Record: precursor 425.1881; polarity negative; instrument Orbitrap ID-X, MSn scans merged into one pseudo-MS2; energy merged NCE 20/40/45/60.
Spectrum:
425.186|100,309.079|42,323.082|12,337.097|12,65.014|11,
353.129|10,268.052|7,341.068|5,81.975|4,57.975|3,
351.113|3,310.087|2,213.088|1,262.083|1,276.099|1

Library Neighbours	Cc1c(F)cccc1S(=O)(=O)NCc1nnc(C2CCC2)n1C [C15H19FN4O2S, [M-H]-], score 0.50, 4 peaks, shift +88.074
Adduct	[M-H]-
Candidate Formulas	C17H35N2O6PS (+0.1 ppm), C20H26N8OS (+0.8 ppm), C19H27F5N2O3 (+2.8 ppm); 70 CHNOPSFCl formulas within 5 ppm
Formula	C20H26N8OS
Fragments	353.129 C16H17N8S-, 323.082 C14H11N8S-, 81.975 C3NS-, 65.014 C3HN2-
Class	Organoheterocyclic compounds > Imidazopyrazines
Groups	alcohol, tertiary amine, imidazole, pyrazole
Smiles	CCN(Cc1cc(Nc2nc(C)cn3c(-c4cn[nH]c4)cnc23)sn1)C(C)(C)CO
